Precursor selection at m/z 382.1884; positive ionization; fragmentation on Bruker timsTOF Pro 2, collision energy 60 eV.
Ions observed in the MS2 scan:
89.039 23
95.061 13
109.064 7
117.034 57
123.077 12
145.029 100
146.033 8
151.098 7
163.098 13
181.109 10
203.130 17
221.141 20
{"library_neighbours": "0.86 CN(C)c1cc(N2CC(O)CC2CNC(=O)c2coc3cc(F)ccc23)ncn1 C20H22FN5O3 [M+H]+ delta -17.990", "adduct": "[M+H]+", "neutral_mass": "381.1801", "formula": "C20H23N5O3", "fragments": "221.141 C11H17N4O+; 203.130 C11H15N4+; 181.109 C8H13N4O+; 163.098 C8H11N4+; 145.029 C9H5O2+; 117.034 C8H5O+; 95.061 C5H7N2+; 89.039 C7H5+", "groups": "amide; alcohol; benzene ring; pyrrolidine; furan; pyrimidine", "smiles": "CN(C)c1cc(N2CC(O)CC2CNC(=O)c2ccc3ccoc3c2)ncn1"}
